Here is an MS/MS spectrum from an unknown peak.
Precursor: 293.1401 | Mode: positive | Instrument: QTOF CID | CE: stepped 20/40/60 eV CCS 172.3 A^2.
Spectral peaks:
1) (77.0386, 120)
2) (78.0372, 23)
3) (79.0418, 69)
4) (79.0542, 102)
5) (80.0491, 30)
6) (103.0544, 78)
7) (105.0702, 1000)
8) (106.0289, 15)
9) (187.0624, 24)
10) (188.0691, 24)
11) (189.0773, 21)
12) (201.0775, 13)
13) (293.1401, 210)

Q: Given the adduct [M+H]+, what is the neutral mass? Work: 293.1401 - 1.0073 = 292.1328 Da.
Neutral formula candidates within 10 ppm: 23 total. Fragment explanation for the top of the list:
C17H16N4O +1.4 ppm, 98%
C14H17FN4O2 -2.5 ppm, 98%
C12H16F4N4 +5.9 ppm, 95%
Result: C17H16N4O (+1.4 ppm, RDBE 12). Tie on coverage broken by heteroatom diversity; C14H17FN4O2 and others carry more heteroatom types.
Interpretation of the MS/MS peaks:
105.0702 C8H9+, loss of C9H8N4O
103.0544 C8H7+, loss of C9H10N4O
80.0491 C5H6N+, loss of C12H11N3O
79.0542 C6H7+, loss of C11H10N4O
79.0418 C5H5N+, loss of C12H12N3O
77.0386 C6H5+, loss of C11H12N4O; phenyl
Each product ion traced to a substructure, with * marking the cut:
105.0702 *Cc1ccc(C)cc1
103.0544 *Cc1ccc(C)cc1
80.0491 *c1cccnc1
79.0542 *c1ccc(*)cc1
So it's Cc1ccc(Cn2nccc2NC(=O)c2cccnc2)cc1, which fits C17H16N4O.
